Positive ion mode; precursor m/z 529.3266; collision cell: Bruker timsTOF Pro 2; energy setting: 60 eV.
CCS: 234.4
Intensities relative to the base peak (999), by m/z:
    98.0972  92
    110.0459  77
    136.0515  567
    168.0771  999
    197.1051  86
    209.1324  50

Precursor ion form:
[2M+H]+
What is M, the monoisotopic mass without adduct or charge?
264.1586
From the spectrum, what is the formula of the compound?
C13H20N4O2
Please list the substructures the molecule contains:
methoxy; urea; pyrazole
Structure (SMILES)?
COCCn1cc(NC(=O)N2CC=C(C)CC2)cn1
